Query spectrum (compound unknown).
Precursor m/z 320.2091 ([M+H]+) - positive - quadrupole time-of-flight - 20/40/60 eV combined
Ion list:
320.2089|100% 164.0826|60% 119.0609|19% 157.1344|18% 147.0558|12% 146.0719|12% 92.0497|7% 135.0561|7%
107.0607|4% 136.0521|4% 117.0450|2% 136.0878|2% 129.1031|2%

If [M+H]+ is correct, the neutral compound is 320.2091 - 1.0073 = 319.2018 Da.
Formula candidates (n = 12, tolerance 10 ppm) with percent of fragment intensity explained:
C16H25N5O2 +3.1 ppm, 93%
C11H26ClN9 +5.8 ppm, 53%
C21H25N3 -9.5 ppm, 30%
Annotation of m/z 157.1344 as C8H17N2O+ requires C16H25N5O2; C11H26ClN9 cannot supply it.
Taking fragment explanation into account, C16H25N5O2 ranks highest (+3.1 ppm; RDBE 7).
How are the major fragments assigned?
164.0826 C8H10N3O+, loss of C8H16N2O
157.1344 C8H17N2O+, loss of C8H9N3O
147.0558 C8H7N2O+, loss of C8H19N3O
146.0719 C8H8N3+, loss of C8H18N2O2
135.0561 C7H7N2O+, loss of C9H19N3O
119.0609 C7H7N2+, loss of C9H19N3O2
92.0497 C6H6N+, loss of C10H20N4O2
Matched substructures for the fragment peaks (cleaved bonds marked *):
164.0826 *C(=O)c1cn[nH]c1C1CCNC1
157.1344 *N1CCN(C2CCOC2)CC1
What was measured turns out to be O=C(c1cn[nH]c1C1CCNC1)N1CCN(C2CCOC2)CC1, i.e. C16H25N5O2.
